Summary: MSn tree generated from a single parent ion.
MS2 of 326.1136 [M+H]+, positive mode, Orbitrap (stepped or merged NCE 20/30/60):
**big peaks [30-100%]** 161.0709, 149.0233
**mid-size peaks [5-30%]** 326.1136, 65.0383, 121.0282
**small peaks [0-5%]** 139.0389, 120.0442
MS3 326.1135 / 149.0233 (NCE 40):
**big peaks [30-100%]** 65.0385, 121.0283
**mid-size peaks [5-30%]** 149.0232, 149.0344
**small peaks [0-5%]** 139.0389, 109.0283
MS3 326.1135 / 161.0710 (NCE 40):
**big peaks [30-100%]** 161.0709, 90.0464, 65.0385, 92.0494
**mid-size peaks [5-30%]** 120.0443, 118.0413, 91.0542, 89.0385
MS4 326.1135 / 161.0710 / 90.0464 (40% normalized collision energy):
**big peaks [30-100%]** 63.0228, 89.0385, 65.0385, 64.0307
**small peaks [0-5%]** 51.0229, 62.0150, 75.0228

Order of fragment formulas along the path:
C17H16N3O4+, minus C9H11N3O gives C8H5O3+
C17H16N3O4+, minus C8H7NO3 gives C9H9N2O+, minus C2H3N2O gives C7H6+
Formula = C17H15N3O4
Smiles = Cn1nc(CNC(=O)c2ccc3c(c2)OCO3)cc1-c1ccco1
